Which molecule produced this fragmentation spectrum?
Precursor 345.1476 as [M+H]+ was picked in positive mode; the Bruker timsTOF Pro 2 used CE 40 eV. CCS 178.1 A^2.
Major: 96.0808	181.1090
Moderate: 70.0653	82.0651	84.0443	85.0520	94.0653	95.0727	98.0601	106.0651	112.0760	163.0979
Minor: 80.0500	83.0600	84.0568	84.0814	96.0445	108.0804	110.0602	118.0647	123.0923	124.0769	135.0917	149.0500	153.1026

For [M+H]+ the neutral molecule weighs 345.1476 - 1.0073 = 344.1403.
Accurate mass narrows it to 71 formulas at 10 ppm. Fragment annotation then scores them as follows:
C18H21ClN4O -0.2 ppm, 100%
C16H17FN6O2 +1.8 ppm, 100%
C19H16N6O +5.1 ppm, 100%
Peak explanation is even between C16H17FN6O2 and C19H16N6O. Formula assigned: C16H17FN6O2 (+1.8 ppm, RDBE 11).
Given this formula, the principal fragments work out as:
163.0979 C8H11N4+, loss of C8H7FN2O2
112.0760 C6H10NO+, loss of C10H8FN5O
98.0601 C5H8NO+, loss of C11H10FN5O
96.0808 C6H10N+, loss of C10H8FN5O2
82.0651 C5H8N+, loss of C11H10FN5O2
Fragment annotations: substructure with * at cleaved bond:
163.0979 *CN1CCC(*)(Cn2ccnn2)C1
112.0760 *CN1CCC(O)(C*)C1
All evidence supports C16H17FN6O2 with the connectivity n1c(-c2ccccc2F)noc1CN1CCC(O)(Cn2ccnn2)C1.
WARNING: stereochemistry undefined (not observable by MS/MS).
